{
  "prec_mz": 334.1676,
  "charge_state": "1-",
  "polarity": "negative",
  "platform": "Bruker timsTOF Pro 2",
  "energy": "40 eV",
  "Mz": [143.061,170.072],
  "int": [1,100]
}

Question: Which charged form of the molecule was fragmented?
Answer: [M-H]-
Question: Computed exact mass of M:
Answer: 335.1746
Question: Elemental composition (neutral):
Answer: C19H21N5O
Question: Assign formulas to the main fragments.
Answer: 170.072 C10H8N3-
Question: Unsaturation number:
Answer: 12
Question: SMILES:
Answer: Cn1nccc1C1OCCC1CNc1cc(-c2ccccc2)ncn1
